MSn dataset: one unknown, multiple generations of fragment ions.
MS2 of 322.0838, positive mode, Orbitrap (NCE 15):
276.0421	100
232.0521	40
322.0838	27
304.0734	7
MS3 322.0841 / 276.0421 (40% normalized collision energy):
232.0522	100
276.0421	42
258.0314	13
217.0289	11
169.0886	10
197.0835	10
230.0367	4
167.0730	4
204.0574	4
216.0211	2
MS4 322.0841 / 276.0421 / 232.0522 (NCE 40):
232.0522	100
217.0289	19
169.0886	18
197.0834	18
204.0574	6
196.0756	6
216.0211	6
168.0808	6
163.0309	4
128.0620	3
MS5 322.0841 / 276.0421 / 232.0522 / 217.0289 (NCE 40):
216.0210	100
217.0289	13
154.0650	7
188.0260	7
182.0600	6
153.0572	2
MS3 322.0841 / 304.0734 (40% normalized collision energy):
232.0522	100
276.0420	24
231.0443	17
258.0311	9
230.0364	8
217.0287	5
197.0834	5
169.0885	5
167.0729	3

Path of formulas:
C16H17ClNO4+, minus C2H6O gives C14H11ClNO3+, minus CO2 gives C13H11ClNO+, minus CH3 gives C12H8ClNO+
C16H17ClNO4+, minus H2O gives C16H15ClNO3+
Adduct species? [M+H]+
Molecular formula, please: C16H16ClNO4
Connectivity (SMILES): OC(=O)c1ccc(Cl)cc1-c1cc(C(=O)OCC)c(C)n1C
